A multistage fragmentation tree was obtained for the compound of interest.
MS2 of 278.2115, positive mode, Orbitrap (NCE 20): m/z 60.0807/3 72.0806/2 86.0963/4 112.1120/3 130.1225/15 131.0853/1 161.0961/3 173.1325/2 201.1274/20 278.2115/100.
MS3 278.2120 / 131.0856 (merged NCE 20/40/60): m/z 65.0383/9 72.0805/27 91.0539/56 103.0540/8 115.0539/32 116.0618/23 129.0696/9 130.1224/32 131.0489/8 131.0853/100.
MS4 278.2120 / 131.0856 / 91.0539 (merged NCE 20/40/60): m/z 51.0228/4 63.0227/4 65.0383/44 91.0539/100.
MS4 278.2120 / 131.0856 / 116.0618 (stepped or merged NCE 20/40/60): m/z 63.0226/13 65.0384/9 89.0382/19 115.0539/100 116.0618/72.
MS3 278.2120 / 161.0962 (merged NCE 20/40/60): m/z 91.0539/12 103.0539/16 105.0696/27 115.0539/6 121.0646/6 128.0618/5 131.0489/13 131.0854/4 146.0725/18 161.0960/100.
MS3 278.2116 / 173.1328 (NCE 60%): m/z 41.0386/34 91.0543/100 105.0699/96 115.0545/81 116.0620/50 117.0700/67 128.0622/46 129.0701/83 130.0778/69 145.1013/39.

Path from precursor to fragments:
C17H28NO2+, minus C7H17NO2 gives C10H11+, minus C3H4 gives C7H7+
C17H28NO2+, minus C7H17NO2 gives C10H11+, minus CH3 gives C9H8+
C17H28NO2+, minus C6H15NO gives C11H13O+
C17H28NO2+, minus C4H11NO2 gives C13H17+
What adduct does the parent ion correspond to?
[M+H]+
Which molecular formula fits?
C17H27NO2
What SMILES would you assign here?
Cc1ccc(OCC(O)C(C)NC(C)C)c2c1CCC2
Molecule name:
Zenidolol
